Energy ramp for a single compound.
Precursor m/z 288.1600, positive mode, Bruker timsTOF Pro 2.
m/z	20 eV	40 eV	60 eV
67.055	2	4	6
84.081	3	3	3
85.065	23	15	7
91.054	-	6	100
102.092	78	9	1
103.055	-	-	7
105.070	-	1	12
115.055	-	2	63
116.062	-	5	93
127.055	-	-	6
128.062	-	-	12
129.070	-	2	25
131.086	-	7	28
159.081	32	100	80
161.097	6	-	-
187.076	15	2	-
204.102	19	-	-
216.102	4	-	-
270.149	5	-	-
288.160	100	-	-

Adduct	[M+H]+
Fragments	204.102 C12H14NO2+; 187.076 C12H11O2+; 159.081 C11H11O+; 131.086 C10H11+; 129.070 C10H9+; 128.062 C10H8+; 116.062 C9H8+; 115.055 C9H7+
Formula	C17H21NO3
Smiles	c12occ(CC(=O)NCC3CCCO3)c1ccc(C)c2C
